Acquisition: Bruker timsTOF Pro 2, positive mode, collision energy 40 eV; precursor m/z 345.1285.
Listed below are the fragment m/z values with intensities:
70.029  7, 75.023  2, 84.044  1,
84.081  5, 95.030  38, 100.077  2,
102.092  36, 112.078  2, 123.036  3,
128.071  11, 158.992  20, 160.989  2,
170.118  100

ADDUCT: [M+H]+
NEUTRAL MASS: 344.1206
FORMULA: C15H21FN2O4S
FRAGMENTS: 170.118 C9H16NO2+; 102.092 C5H12NO+; 95.030 C6H4F+
SMILES: CC1CN(C(=O)CCCNS(=O)(=O)c2ccc(F)cc2)CCO1
